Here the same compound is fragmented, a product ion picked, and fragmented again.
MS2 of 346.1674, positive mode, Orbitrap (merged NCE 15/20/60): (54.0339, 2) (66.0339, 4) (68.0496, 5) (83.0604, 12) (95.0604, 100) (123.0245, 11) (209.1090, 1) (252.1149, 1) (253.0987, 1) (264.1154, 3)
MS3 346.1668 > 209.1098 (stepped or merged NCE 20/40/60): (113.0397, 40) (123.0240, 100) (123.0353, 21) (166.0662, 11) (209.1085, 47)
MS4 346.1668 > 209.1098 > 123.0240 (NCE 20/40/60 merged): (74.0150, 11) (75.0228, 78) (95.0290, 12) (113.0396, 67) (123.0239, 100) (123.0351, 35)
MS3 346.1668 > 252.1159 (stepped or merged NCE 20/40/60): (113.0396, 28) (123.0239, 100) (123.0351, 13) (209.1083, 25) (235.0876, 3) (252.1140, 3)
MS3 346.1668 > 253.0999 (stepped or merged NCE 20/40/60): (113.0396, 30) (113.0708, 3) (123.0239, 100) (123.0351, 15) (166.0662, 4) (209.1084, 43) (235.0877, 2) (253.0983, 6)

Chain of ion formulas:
C17H21FN5O2+ -(C6H7N3O)-> C11H14FN2O+ -(C4H10N2)-> C7H4FO+
C17H21FN5O2+ -(C5H6N2)-> C12H15FN3O2+
How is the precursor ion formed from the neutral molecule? [M+H]+. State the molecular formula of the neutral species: C17H20FN5O2. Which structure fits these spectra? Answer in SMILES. Cc1[nH]ncc1CNC(=O)N1CCN(C(=O)c2cccc(F)c2)CC1.
